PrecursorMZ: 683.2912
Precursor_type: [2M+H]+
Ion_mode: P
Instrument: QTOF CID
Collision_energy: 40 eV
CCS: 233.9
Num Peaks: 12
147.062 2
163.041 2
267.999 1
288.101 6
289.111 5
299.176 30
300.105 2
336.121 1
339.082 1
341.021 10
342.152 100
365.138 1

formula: C20H20FNO3
precursor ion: C40H41F2N2O6+
fragments: 288.101 C19H14NO2+
groups: carboxylic acid; amide; benzene ring; aryl fluoride
smiles: c1ccc(C(=O)N(Cc2ccccc2F)C2CCC2)cc1CC(=O)O
